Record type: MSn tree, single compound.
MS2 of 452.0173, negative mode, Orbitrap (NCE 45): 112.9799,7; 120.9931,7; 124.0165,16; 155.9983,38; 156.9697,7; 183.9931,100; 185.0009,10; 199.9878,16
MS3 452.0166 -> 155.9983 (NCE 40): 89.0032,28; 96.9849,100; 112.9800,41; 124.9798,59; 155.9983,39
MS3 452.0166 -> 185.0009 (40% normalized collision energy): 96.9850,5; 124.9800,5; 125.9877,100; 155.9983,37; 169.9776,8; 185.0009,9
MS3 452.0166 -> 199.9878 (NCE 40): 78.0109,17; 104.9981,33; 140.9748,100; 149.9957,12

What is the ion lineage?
C20H13ClF2NO5S- -(C13H8F2NO3S)-> C7H5ClO2-
Q: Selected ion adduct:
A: [M-H]-
Q: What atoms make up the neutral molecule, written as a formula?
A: C20H14ClF2NO5S
Q: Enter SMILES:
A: c1c(F)c(NS(=O)(=O)c2cc(C(=O)OC)cc(Cl)c2O)cc(-c2ccccc2)c1F
